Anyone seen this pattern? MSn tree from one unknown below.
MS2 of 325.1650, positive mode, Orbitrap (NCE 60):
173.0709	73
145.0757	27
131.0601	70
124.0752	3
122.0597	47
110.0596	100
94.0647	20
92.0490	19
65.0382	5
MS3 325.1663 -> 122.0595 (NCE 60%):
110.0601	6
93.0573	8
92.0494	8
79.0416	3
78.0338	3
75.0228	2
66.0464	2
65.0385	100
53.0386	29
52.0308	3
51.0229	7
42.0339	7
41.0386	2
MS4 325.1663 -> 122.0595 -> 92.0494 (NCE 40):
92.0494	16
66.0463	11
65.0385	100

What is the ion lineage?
C18H21N4O2+ -(C11H13N3O)-> C7H8NO+ -(CH2O)-> C6H6N+
{"adduct": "[M+H]+", "formula": "C18H20N4O2", "name": "3-(1H-1,3-BENZODIAZOL-2-YL)-N-[(2-METHOXYPYRIDIN-3-YL)METHYL]-N-METHYLPROPANAMIDE", "smiles": "c1(OC)ncccc1CN(C)C(=O)CCc1nc2ccccc2[nH]1"}
